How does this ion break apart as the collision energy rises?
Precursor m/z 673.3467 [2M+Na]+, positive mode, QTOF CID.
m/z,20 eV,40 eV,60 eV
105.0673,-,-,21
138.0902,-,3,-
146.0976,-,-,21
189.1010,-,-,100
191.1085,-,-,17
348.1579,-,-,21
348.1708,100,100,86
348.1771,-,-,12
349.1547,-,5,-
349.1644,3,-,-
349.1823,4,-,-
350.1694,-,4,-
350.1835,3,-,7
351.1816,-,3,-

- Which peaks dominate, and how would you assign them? 189.1010 C9H14N2NaO+, 146.0976 C10H12N+
- Formula: C19H23N3O2
- Any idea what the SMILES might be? CN(c1ccccc1)C1CCN(C(=O)c2cc(C3CC3)on2)CC1
